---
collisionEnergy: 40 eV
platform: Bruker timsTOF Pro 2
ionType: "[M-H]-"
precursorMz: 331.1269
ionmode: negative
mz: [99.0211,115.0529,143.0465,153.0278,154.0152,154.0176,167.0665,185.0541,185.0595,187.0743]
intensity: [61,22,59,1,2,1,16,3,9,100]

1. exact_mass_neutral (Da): 332.1348
2. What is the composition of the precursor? C15H18F3N2O3-
3. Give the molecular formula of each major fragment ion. 187.0743 C10H10F3-, 185.0595 C10H8F3-, 167.0665 C10H9F2-, 143.0465 C5H7N2O3-, 115.0529 C4H7N2O2-
4. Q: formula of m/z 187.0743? C10H10F3-
5. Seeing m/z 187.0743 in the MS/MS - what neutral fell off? C5H8N2O3
6. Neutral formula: C15H19F3N2O3
7. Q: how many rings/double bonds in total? 6
8. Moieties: amide, alcohol, benzene ring, trifluoromethyl
9. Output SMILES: CC(C)(C(=O)NCC(=O)NCCO)c1cccc(C(F)(F)F)c1
10. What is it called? N-{[(2-hydroxyethyl)carbamoyl]methyl}-2-methyl-2-[3-(trifluoromethyl)phenyl]propanamide
